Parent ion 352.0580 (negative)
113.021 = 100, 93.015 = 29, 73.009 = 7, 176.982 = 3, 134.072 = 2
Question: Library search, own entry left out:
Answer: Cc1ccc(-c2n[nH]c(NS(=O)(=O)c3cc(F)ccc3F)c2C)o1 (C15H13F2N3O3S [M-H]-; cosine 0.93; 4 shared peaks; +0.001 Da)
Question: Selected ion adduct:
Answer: [M-H]-
Question: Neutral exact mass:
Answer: 353.0646
Question: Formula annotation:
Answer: C15H13F2N3O3S
Question: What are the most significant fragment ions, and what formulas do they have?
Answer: 113.021 C6H3F2-
Question: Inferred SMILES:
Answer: Cc1ccc(-c2n[nH]c(NS(=O)(=O)c3ccc(F)c(F)c3)c2C)o1
Question: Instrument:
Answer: Bruker timsTOF Pro 2
Question: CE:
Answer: 60 eV
Question: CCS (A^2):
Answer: 178.5
